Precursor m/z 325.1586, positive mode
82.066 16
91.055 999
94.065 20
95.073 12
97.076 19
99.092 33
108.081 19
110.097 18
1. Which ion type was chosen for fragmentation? [M+H]+
2. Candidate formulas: C16H24N2O3S (+1.7 ppm), C17H17FN6 (+4.5 ppm), C18H22F2O3 (-7.3 ppm); 39 CHNOPSFCl formulas within 10 ppm
3. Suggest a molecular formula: C16H24N2O3S
4. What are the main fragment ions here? 99.092 C5H11N2+; 91.055 C7H7+
5. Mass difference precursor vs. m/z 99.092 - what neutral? C11H14O3S
6. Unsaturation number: 6
7. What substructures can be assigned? alcohol; tertiary amine; sulfonamide; benzene ring; piperazine
8. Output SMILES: O=S(=O)(Cc1ccccc1)N1CCN(CC(O)C2CC2)CC1
9. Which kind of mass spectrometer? Bruker timsTOF Pro 2
10. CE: 60 eV
11. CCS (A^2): 178.1
